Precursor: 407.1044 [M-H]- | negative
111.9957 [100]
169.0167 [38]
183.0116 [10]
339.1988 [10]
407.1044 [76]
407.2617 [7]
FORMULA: C19H22Cl2N4O2
SMILES: c1cc(C(=O)N(C)CC(CC(C)C)NC(=O)c2ccncc2Cl)c(Cl)cn1
INSTRUMENT: Orbitrap ID-X, MSn scans merged into one pseudo-MS2
COLLISION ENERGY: stepped or merged NCE 20/30/40/60
